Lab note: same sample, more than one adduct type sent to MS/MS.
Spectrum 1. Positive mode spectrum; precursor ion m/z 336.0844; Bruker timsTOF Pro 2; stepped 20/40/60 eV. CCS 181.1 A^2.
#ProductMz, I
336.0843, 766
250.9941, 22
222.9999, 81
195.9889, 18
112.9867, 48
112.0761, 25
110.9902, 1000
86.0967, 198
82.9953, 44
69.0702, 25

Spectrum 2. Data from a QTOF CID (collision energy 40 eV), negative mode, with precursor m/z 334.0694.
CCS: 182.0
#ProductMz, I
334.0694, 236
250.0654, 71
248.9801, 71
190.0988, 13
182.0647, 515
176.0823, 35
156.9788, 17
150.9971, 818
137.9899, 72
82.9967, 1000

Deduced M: 335.0771 from 336.0844 as [M+H]+; 335.0767 from 334.0694 as [M-H]-.
Question: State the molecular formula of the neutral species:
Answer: C15H17N3O2S2
Question: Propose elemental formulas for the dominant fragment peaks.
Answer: from the [M-H]- precursor, 250.0654 C11H12N3O2S-, 248.9801 C10H5N2O2S2-, 150.9971 C6H3N2OS-, 137.9899 C5H2N2OS-, 82.9967 C4H3S-
Question: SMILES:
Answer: CC1CCCN1C(=O)Cc1csc(NC(=O)c2cccs2)n1
Question: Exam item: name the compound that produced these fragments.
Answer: N-{4-[2-(2-methylpyrrolidin-1-yl)-2-oxoethyl]-1,3-thiazol-2-yl}thiophene-2-carboxamide
